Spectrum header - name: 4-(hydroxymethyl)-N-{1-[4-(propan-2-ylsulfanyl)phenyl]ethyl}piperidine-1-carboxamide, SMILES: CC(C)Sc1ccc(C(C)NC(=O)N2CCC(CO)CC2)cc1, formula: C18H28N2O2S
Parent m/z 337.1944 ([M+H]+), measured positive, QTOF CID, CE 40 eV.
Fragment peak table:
- Dominant (over 30%): 137.043	179.089
- Intermediate (5 to 30%): 135.027	142.087
- Minor (up to 5%): 104.063	103.055	109.012	116.108
Collision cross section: 191.5
